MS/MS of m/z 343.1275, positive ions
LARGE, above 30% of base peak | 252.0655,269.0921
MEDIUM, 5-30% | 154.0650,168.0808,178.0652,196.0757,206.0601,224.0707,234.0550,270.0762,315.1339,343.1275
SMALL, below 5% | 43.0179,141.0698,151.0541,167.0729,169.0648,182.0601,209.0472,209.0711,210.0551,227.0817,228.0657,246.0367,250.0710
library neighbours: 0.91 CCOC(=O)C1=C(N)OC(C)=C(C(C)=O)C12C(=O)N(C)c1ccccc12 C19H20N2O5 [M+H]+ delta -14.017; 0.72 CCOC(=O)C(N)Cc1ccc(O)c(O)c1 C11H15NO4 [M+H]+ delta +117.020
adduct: [M+H]+
candidate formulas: C19H19FN2OS (0.0 ppm), C7H19F4N6O3P (+2.9 ppm), C18H18N2O5 (-3.9 ppm), C12H16F2N8S (+4.5 ppm); 39 CHNOPSFCl formulas within 5 ppm
formula: C18H18N2O5
fragments: 269.0921 C15H13N2O3+, 252.0655 C15H10NO3+, 224.0707 C14H10NO2+, 196.0757 C13H10NO+, 168.0808 C12H10N+
rdbe: 11
class: Organoheterocyclic compounds / Indoles and derivatives
smiles: CCOC(=O)C1=C(N)OC(C)=C(C(C)=O)C12C(=O)Nc1ccccc12
instrument: Orbitrap ID-X, MSn scans merged into one pseudo-MS2
collision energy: stepped or merged NCE 15/20/40/60
